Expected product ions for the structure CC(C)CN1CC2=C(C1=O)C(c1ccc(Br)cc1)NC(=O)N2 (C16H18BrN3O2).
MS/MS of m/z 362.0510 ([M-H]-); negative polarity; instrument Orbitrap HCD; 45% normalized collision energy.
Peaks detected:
326.9641 87
206.0924 216
78.9182 57 Br-
41.9980 999 CNO-
